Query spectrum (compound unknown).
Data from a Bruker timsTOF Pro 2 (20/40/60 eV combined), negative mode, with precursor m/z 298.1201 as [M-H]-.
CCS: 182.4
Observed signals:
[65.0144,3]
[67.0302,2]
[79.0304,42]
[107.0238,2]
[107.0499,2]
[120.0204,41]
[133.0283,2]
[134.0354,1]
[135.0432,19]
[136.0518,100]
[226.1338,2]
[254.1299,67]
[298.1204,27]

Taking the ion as [M-H]-, the neutral mass is 298.1201 + 1.0073 = 299.1274 Da.
32 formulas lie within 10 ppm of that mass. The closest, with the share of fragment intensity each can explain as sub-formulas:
C16H17N3O3 +1.3 ppm, 100%
C13H18FN3O4 -2.5 ppm, 100%
C14H22NO4P -4.2 ppm, 99%
Tie-break: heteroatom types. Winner C16H17N3O3 (+1.3 ppm, RDBE 10); runner-up C13H18FN3O4 needs more element kinds.
Interpreting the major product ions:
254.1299 C15H16N3O-, loss of carbon dioxide (CO2)
136.0518 C6H6N3O-, loss of C10H10O2
120.0204 C5H2N3O-, loss of C11H14O2
79.0304 C4H3N2-, loss of C12H13NO3
Fragment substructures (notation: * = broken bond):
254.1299 *c1cnc(C(=O)N(C)Cc2cc(C)ccc2C)cn1
136.0518 *c1cnc(C(=O)N(*)C)cn1
79.0304 *c1cnc(*)cn1
Correct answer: Cc1ccc(C)c(CN(C)C(=O)c2cnc(C(=O)O)cn2)c1 with formula C16H17N3O3
